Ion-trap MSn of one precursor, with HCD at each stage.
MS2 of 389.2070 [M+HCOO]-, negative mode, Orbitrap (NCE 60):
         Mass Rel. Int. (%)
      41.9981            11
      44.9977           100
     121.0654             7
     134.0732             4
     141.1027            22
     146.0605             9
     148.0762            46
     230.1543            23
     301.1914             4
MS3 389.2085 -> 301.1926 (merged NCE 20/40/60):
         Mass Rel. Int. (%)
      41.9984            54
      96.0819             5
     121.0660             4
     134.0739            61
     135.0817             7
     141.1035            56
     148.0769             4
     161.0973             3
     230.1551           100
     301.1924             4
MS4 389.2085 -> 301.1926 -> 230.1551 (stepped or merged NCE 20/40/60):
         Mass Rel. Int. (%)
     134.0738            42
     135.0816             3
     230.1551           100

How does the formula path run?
C21H29N2O5- -(C3H4O3)-> C18H25N2O2- -(C3H5NO)-> C15H20NO-
- Write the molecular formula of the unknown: C20H28N2O3
- SMILES: CCc1cccc2c1OCCC2NC(=O)C1(NC(C)=O)CCCCC1
